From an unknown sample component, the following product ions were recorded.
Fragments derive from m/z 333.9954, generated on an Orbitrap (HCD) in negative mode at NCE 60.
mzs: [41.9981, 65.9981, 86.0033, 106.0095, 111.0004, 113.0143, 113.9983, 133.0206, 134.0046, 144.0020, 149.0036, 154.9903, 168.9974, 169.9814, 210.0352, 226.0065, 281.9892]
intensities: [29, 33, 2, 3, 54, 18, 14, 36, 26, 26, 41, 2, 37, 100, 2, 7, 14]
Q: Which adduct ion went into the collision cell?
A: [M-H]-
Q: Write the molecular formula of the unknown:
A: C15H8Cl2FN3O
Q: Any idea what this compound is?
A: SC99
Q: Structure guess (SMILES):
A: c1cc(NN=C(C#N)C(=O)c2ccc(Cl)cc2)cc(Cl)c1F
